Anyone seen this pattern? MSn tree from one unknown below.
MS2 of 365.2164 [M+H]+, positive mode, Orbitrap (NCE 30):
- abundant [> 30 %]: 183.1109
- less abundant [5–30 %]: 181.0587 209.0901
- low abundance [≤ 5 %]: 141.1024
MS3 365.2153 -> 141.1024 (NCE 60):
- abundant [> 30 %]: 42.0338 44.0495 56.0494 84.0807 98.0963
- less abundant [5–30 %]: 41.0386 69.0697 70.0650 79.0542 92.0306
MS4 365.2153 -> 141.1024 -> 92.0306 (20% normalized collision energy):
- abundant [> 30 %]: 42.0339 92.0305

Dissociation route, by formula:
C16H28F3N4O2+ -(C9H15F3N2O)-> C7H13N2O+
- Formula: C16H27F3N4O2
- Molecular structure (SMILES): CC(=O)N1CCC(CNC(=O)N2CCCN(CC(F)(F)F)CC2)CC1
